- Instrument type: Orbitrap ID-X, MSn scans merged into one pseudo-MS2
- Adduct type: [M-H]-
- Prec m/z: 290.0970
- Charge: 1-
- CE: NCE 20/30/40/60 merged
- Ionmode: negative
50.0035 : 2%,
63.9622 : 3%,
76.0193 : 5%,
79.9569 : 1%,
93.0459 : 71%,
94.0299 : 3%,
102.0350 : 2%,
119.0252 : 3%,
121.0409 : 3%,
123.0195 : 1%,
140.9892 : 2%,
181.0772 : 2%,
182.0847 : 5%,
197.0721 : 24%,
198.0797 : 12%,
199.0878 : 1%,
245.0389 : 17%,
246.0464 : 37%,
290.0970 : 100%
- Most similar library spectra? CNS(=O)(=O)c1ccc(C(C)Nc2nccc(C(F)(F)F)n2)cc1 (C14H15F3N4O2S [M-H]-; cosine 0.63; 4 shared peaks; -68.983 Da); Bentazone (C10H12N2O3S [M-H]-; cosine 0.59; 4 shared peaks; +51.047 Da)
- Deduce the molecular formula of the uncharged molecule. C14H17N3O2S
- Exercise: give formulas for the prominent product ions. 246.0464 C12H10N2O2S-; 245.0389 C12H9N2O2S-; 182.0847 C12H10N2-; 93.0459 C5H5N2-; 76.0193 C5H2N-
- Which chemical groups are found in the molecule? sulfonamide, benzene ring, pyridine
- SMILES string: CN(C)S(=O)(=O)c1ccc(NCc2ccccc2)nc1
